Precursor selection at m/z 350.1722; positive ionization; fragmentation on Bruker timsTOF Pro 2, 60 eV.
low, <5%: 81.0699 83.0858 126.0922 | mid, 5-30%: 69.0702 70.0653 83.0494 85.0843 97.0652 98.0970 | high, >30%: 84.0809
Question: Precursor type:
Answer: [M+H-NH3]+
Question: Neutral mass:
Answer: 366.1903
Question: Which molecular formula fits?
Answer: C17H26N4O5
Question: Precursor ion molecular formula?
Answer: C17H24N3O5+
Question: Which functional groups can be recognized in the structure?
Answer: amide; imide; urea; piperidine
Question: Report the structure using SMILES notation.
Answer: CCC1(CC)C(=O)N(C)C(=O)N(CC(=O)N2CCCCC2C(N)=O)C1=O
